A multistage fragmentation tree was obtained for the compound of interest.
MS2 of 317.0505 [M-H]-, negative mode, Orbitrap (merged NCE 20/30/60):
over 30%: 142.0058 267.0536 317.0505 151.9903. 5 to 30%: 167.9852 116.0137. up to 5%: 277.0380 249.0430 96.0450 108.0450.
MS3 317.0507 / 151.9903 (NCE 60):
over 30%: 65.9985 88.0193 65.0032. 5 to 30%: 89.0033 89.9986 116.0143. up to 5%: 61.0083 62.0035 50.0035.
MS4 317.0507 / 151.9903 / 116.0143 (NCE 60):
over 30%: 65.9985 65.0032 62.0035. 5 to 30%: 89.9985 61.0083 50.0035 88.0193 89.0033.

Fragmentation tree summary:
C13H12ClF2N2O3-, minus C6H9F2NO2 gives C7H3ClNO-, minus ClH gives C7H2NO-
Which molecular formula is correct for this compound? C13H13ClF2N2O3. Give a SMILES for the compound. O=C1CCCC(C(=O)Nc2ccc(Cl)cc2OC(F)F)N1.
